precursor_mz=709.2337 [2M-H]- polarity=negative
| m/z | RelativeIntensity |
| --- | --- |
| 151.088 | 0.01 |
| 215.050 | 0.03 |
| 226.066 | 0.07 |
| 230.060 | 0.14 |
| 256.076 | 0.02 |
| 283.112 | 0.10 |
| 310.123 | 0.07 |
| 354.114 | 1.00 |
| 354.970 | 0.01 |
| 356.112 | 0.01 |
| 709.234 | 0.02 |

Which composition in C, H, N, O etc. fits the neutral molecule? C15H21N3O5S
Detected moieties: carboxylic acid; sulfonamide; pyrrolidine; pyrazole
Can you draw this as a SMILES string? O1CCC(n2cc(S(=O)(=O)N3CC4CC3(C(=O)O)C4C)cn2)CC1
MS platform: Bruker timsTOF Pro 2
CE: stepped 20/40/60 eV
Collision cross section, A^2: 247.1
